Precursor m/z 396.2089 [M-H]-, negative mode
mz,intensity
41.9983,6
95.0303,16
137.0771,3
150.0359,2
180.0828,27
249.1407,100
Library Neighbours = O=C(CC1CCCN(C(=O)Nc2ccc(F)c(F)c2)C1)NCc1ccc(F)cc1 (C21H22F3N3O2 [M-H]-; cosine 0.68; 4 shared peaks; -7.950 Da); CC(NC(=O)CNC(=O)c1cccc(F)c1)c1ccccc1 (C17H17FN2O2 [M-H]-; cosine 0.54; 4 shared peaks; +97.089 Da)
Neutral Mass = 397.2166
Formula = C23H28FN3O2
Fragments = 249.1407 C14H18FN2O-; 180.0828 C10H11FNO-; 95.0303 C6H4F-
Groups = amide; urea; benzene ring; piperidine; aryl fluoride
Smiles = C(=O)(NCCc1ccccc1)N1CCCC(C)(C(=O)NCc2ccc(F)cc2)C1
Name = N3-[(4-FLUOROPHENYL)METHYL]-3-METHYL-N1-(2-PHENYLETHYL)PIPERIDINE-1,3-DICARBOXAMIDE
Instrument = Orbitrap ID-X, MSn scans merged into one pseudo-MS2
Collision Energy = NCE 15/20/40/60 merged
